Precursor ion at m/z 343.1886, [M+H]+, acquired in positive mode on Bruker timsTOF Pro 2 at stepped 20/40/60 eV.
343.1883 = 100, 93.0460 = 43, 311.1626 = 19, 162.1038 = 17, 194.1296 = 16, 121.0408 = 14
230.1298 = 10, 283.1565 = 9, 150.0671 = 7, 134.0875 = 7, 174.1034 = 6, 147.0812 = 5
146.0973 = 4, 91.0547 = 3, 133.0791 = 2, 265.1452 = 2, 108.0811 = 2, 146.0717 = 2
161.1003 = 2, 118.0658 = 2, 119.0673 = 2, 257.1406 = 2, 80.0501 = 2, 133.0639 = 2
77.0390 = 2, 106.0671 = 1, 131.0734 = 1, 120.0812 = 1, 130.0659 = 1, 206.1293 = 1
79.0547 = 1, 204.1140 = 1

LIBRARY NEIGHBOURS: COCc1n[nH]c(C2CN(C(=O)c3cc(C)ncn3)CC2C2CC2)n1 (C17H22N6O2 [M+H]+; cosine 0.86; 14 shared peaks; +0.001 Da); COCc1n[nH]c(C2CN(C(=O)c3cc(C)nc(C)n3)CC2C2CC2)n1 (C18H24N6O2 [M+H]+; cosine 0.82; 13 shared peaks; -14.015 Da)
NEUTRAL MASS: 342.1804
CANDIDATE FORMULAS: C17H22N6O2 (+2.6 ppm), C17H30N2OS2 (+4.0 ppm), C14H26ClF3N4 (+4.4 ppm), C11H27ClN6O4 (+9.0 ppm), C17H24F6 (+9.1 ppm); 46 CHNOPSFCl formulas within 10 ppm
FORMULA: C17H22N6O2
NEUTRAL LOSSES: CH4O (methanol) to 311.1626
GROUPS: amide, methoxy, pyrrolidine
SMILES: COCc1n[nH]c(C2CN(C(=O)c3cnc(C)cn3)CC2C2CC2)n1
NAME: 2-[(3R,4R)-3-cyclopropyl-4-[3-(methoxymethyl)-1H-1,2,4-triazol-5-yl]pyrrolidine-1-carbonyl]-5-methylpyrazine
